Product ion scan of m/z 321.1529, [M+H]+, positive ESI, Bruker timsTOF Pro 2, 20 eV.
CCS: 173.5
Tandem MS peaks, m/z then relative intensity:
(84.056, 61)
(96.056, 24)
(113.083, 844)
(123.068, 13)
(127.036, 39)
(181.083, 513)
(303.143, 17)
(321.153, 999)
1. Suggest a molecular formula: C16H18F2N4O
2. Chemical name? 1-(2,4-difluorophenyl)-N-[(4-methyl-4H-1,2,4-triazol-3-yl)methyl]cyclopentane-1-carboxamide
3. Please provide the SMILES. c1(F)cc(F)ccc1C1(C(=O)NCc2nncn2C)CCCC1
